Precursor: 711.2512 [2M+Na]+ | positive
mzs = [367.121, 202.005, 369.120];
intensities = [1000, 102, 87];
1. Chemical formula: C17H20N4O2S
2. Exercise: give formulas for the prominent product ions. 202.005 C7H5N3NaOS+
3. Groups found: phenol; urea; benzene ring; imidazole; thiazole
4. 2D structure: O=C(NCc1cn2ccsc2n1)N(C)C(C)Cc1ccc(O)cc1
5. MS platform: Bruker timsTOF Pro 2
6. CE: stepped 20/40/60 eV
7. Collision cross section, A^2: 247.6
